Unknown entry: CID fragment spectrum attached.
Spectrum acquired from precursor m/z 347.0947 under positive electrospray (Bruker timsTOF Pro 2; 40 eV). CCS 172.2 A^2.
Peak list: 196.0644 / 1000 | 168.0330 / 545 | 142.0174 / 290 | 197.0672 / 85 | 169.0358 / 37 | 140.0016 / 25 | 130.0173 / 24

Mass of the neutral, [M+H]+ basis: 347.0947 - 1.0073 = 346.0874 Da
We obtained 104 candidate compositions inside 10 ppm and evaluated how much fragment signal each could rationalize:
C12H11FN10S +0.4 ppm, 100%
C16H12F2N4O3 -0.9 ppm, 100%
C10H22N2O7S2 +1.7 ppm, 100%
C11H18N6O3S2 -2.2 ppm, 100%
C13H19ClN4O3S +2.3 ppm, 100%
Fragment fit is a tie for C13H19ClN4O3S and C12H11FN10S. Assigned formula C13H19ClN4O3S (+2.3 ppm, RDBE 6).
Going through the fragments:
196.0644 C9H11ClN3+, loss of C4H9NO3S
168.0330 C7H7ClN3+, loss of C6H13NO3S
142.0174 C5H5ClN3+, loss of C8H15NO3S
Bond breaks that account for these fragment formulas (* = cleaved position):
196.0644 *C1CCCN(c2ncc(Cl)cn2)C1
Compound: O=S(=O)(C1CCCN(c2ncc(Cl)cn2)C1)N1CCOCC1; Formula: C13H19ClN4O3S
